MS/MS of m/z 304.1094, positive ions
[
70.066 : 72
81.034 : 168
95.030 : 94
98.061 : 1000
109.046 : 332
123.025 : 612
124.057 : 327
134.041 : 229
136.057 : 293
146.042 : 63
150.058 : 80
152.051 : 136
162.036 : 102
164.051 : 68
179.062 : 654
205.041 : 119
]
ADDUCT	[M+H]+
FORMULA	C15H14FN3O3
FRAGMENTS	205.041 C10H6FN2O2+; 179.062 C9H8FN2O+; 162.036 C9H5FNO+; 136.057 C8H7FN+; 134.041 C8H5FN+; 109.046 C7H6F+; 98.061 C5H8NO+; 95.030 C6H4F+
DIAGNOSTIC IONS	109.046 = fluorobenzyl
SMILES	NC(=O)C1CCC1C(=O)Nc1cc(-c2ccc(F)cc2)on1
INSTRUMENT	Bruker timsTOF Pro 2
COLLISION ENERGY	40 eV
CCS	168.5
